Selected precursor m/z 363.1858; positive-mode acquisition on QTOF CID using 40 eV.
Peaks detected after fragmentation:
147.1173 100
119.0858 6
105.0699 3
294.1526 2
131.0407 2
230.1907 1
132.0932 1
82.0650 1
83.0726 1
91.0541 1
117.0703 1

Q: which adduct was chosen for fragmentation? [M+H]+
Molecular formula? C18H26N4O2S
Resolved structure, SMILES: Cc1c(C)c(C)c(S(=O)(=O)N2CCCC(n3cncn3)C2)c(C)c1C
